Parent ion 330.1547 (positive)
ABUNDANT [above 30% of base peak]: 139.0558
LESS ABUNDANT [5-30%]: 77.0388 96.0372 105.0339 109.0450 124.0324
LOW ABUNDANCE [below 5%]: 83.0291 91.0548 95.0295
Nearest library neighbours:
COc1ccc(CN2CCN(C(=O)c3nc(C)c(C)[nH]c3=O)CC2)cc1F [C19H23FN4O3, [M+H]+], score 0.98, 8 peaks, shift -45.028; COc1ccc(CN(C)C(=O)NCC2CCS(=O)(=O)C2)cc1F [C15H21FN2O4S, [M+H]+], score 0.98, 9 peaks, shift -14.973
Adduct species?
[M+H]+
Which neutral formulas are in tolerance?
C11H19F4N5O2 (-0.2 ppm), C16H24FNO3S (+4.0 ppm), C13H22F3NO5 (+7.3 ppm), C15H24ClN3O3 (-9.7 ppm); 39 CHNOPSFCl formulas within 10 ppm
MolecularFormula:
C16H24FNO3S
Determine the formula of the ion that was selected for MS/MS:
C16H25FNO3S+
MS2 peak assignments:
139.0558 C8H8FO+; 124.0324 C7H5FO+; 109.0450 C7H6F+; 105.0339 C7H5O+; 96.0372 C6H5F+; 91.0548 C7H7+; 77.0388 C6H5+
Which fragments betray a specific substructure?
109.0450 = fluorobenzyl, 91.0548 = benzyl/tropylium, 77.0388 = phenyl
Q: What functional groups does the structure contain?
sulfone, methoxy, tertiary amine, benzene ring, aryl fluoride
Connectivity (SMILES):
COc1ccc(CN(C)C2CCCCC2S(C)(=O)=O)cc1F
Which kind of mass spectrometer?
Bruker timsTOF Pro 2
Collision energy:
60 eV
